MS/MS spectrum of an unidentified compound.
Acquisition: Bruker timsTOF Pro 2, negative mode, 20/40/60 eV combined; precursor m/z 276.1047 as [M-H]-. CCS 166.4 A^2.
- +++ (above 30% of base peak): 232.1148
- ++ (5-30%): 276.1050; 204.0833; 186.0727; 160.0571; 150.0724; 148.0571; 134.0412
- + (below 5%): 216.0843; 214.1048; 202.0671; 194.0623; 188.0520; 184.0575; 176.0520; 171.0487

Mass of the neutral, [M-H]- basis: 276.1047 + 1.0073 = 277.1120 Da
My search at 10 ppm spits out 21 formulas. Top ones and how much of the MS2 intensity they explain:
C6H18F2N5O3P +1.6 ppm, 99%
C15H16FNO3 +2.0 ppm, 100%
C9H17FN5O2P +5.7 ppm, 98%
C8H13F2N7O2 +7.6 ppm, 100%
Explained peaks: C15H16FNO3 ties C8H13F2N7O2. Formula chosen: C15H16FNO3 (+2.0 ppm, RDBE 8).
Formulas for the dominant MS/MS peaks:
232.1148 C14H15FNO-, loss of carbon dioxide (CO2)
204.0833 C12H11FNO-, loss of C3H4O2
186.0727 C12H9FN-, loss of C3H6O3
160.0571 C10H7FN-, loss of C5H8O3
150.0724 C9H9FN-, loss of C6H6O3
148.0571 C9H7FN-, loss of C6H8O3
134.0412 C8H5FN-, loss of C7H10O3
Pretty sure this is O=C(O)C1Cc2cc(F)ccc2N(C(=O)C2CCC2)C1 - formula checks out as C15H16FNO3.
